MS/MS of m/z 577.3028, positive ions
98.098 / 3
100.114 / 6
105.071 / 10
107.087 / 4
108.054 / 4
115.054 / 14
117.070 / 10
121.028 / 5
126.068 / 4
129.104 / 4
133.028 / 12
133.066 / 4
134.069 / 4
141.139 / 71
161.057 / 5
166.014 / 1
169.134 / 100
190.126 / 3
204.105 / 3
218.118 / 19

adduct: [2M+H]+
neutral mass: 288.1474
formula: C16H20N2O3
rdbe: 8
smiles: CC1C(=O)N(C)CCN1C(=O)c1ccccc1OC1CC1
instrument: Bruker timsTOF Pro 2
collision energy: 60 eV
ccs: 231.1
